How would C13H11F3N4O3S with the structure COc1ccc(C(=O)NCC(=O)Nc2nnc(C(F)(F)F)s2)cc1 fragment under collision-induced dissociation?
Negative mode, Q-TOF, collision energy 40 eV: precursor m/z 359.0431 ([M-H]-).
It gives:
72.9864	3
109.0018	4
112.9685	8
120.0221	2
167.9848	100
175.0273	15
190.0502	3
CCS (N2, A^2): 180.9
